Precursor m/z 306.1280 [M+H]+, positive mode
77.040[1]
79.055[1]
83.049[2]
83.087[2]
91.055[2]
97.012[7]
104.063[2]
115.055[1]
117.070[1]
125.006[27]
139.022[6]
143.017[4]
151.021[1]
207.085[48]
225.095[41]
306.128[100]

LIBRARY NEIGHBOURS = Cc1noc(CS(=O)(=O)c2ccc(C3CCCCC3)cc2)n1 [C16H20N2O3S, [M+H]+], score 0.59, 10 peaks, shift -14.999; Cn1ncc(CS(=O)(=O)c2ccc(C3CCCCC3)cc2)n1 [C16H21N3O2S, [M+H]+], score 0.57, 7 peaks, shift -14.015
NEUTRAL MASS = 305.1198
FORMULA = C15H19N3O2S
PRECURSOR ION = C15H20N3O2S+
FRAGMENTS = 225.095 C12H17O2S+; 207.085 C12H15OS+; 143.017 C6H7O2S+; 139.022 C7H7OS+; 125.006 C6H5OS+; 97.012 C5H5S+
GROUPS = sulfone; benzene ring
SMILES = O=S(=O)(Cc1c[nH]nn1)c1ccc(C2CCCCC2)cc1
INSTRUMENT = Bruker timsTOF Pro 2
COLLISION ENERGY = 20/40/60 eV combined
CCS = 184.0
